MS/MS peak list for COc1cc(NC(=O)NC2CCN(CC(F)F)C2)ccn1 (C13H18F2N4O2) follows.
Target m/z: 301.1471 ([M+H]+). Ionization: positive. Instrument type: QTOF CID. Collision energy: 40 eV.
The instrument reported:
+++, 30-100%: [134.078 [C6H10F2N+],151.051 [C7H7N2O2+]]
++, 5-30%: [92.031 [C3H4F2N+],119.025 [C6H3N2O+],125.072,136.027 [C6H4N2O2+],177.085 [C7H11F2N2O+]]
CCS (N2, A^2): 171.9
